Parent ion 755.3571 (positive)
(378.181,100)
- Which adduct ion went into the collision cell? [2M+H]+
- Candidate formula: C22H23N3O3
- Tentative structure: c1cc(C(=O)N2CCCC(OC)C2)ccc1-n1c(C)nc2ccccc2c1=O
- MS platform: Bruker timsTOF Pro 2
- Which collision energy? 40 eV
- CCS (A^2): 283.2
